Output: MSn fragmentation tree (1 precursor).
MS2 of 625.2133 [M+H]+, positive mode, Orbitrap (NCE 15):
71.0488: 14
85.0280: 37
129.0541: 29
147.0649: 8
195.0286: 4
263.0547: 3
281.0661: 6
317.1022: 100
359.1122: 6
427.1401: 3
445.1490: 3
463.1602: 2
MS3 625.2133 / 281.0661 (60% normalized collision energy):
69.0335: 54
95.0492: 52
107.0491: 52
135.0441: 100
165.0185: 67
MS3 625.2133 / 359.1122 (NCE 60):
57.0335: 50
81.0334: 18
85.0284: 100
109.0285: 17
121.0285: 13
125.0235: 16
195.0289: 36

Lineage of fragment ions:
C29H37O15+, minus C16H24O8 gives C13H13O7+
C29H37O15+, minus C10H18O8 gives C19H19O7+
formula: C29H36O15
name: Hesperidin methylchalcone
smiles: COc1ccc(C=CC(=O)c2c(O)cc(OC3OC(COC4OC(C)C(O)C(O)C4O)C(O)C(O)C3O)cc2OC)cc1O
